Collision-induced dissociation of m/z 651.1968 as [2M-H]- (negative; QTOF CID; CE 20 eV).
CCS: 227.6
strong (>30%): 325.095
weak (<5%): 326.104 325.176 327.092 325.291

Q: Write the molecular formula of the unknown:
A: C11H17F3N4O2S
Q: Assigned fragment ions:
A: 325.095 C11H16F3N4O2S-
Q: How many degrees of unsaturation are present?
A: 4
